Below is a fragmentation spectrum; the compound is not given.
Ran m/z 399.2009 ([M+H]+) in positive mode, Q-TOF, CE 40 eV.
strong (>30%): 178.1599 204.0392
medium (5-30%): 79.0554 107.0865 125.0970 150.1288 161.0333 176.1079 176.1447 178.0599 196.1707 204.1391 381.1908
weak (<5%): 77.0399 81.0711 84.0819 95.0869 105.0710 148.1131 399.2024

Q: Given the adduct [M+H]+, what is the neutral mass? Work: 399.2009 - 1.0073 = 398.1936 Da.
formula_candidates=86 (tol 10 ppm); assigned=C19H25F3N4O2; error=+1.7 ppm; rdbe=8
Working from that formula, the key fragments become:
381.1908 C19H24F3N4O+, loss of water (H2O)
204.0392 C7H5F3N3O+, loss of C12H21NO
196.1707 C12H22NO+, loss of C7H4F3N3O
178.0599 C6H7F3N3+, loss of C13H19NO2
161.0333 C6H4F3N2+, loss of C13H22N2O2
125.0970 C8H13O+, loss of C11H13F3N4O
84.0819 C5H10N+, loss of C14H16F3N3O2
Matched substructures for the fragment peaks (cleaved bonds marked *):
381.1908 *C(C)(C)CN(CC1(*)CC2CCC1C2)C(=O)NCc1nccc(C(F)(F)F)n1
204.0392 *C(=O)NCc1nccc(C(F)(F)F)n1
196.1707 *N1CC(C)(C)OC2(CC3CCC2C3)C1
178.0599 *NCc1nccc(C(F)(F)F)n1
ID: CC1(C)CN(C(=O)NCc2nccc(C(F)(F)F)n2)CC2(CC3CCC2C3)O1  FORMULA: C19H25F3N4O2
